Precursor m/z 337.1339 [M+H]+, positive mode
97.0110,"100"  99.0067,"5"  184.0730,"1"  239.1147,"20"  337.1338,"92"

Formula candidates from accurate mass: C16H26Cl2O3 (+2.2 ppm), C15H20N4O3S (+3.0 ppm), C12H18F2N4O5 (+6.2 ppm), C9H23Cl2FN6O2 (+6.7 ppm); 63 CHNOPSFCl formulas within 10 ppm. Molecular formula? C15H20N4O3S. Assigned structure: c1ccsc1CN1CCCN(C(=O)CN2C(=O)CNC2=O)CC1. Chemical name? 3-(2-oxo-2-{4-[(thiophen-2-yl)methyl]-1,4-diazepan-1-yl}ethyl)imidazolidine-2,4-dione. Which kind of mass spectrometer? Bruker timsTOF Pro 2. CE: 20 eV. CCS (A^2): 171.9.
